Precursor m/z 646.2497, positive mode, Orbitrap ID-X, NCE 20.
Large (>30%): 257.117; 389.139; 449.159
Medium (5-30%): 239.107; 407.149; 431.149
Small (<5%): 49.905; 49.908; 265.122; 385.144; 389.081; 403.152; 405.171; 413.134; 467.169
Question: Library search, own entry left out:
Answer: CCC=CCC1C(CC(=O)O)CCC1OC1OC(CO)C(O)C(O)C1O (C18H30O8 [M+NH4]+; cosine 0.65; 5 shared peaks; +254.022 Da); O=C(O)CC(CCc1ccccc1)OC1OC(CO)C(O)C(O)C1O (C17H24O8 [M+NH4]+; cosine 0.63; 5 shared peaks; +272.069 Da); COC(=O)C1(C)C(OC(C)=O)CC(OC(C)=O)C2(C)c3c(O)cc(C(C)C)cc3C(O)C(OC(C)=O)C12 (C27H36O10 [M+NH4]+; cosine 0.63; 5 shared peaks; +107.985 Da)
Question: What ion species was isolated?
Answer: [M+NH4]+
Question: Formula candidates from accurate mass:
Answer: C32H36O13 (+0.5 ppm), C27H36ClF2N6O5P (+2.8 ppm), C26H45O11PS2 (+2.8 ppm); 443 CHNOPSFCl formulas within 5 ppm
Question: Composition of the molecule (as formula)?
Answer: C32H36O13
Question: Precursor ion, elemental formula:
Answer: C32H40NO13+
Question: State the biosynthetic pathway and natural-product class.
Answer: Terpenoids > Monoterpenoids
Question: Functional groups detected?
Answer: lactone; phenol; alcohol; glycoside; benzene ring
Question: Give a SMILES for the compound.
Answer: CC=C1C(OC2OC(CO)C(O)C(O)C2O)OC=C2C(=O)OCCc3ccc(O)c(c3)Oc3ccc(cc3)CCOC(=O)CC21
